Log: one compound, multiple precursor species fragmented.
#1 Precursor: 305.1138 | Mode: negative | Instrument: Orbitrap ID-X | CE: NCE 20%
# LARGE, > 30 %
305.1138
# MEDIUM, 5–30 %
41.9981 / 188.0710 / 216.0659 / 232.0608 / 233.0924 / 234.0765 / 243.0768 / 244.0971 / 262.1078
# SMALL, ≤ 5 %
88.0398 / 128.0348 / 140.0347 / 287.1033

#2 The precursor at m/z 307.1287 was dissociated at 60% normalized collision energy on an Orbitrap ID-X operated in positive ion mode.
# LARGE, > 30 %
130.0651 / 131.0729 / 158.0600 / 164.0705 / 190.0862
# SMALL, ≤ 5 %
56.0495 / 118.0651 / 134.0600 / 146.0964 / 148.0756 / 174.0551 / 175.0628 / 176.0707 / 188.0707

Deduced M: 306.1211 from 305.1138 as [M-H]-, 306.1214 from 307.1287 as [M+H]+.
Which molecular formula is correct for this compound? C15H18N2O5
Formula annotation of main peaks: from the [M-H]- precursor, 244.0971 C14H14NO3-; 233.0924 C12H13N2O3-; 216.0659 C12H10NO3-; 188.0710 C11H10NO2-; 41.9981 CNO-
Annotation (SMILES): COC(=O)c1ccc2c(c1)CCC(NC(=O)C(C)O)C(=O)N2
